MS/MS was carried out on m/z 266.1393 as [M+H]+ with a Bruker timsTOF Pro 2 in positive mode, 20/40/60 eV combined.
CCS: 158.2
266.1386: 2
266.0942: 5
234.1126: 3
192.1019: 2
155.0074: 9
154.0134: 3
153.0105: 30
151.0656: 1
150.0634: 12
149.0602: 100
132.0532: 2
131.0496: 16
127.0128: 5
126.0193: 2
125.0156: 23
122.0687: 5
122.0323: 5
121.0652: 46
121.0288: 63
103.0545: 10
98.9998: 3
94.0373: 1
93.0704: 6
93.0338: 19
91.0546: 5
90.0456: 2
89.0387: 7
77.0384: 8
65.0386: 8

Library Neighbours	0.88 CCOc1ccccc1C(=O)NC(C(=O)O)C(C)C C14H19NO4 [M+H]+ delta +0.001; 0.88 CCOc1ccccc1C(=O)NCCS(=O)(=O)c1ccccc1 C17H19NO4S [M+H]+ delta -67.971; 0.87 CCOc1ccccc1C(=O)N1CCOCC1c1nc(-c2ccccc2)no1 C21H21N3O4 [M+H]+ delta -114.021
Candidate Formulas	C14H19NO4 (+2.3 ppm), C15H15N5 (-2.7 ppm), C9H20ClN5O2 (+5.5 ppm), C8H20N5O3P (+6.2 ppm), C14H20ClN3 (-9.6 ppm); 13 CHNOPSFCl formulas within 10 ppm
Formula	C14H19NO4
Fragments	149.0602 C9H9O2+; 131.0496 C9H7O+; 121.0652 C8H9O+; 121.0288 C7H5O2+; 103.0545 C8H7+; 93.0338 C6H5O+; 77.0384 C6H5+; 65.0386 C5H5+
Diagnostic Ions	77.0384 = phenyl
Smiles	CCOc1ccccc1C(=O)NC(C)CC(=O)OC
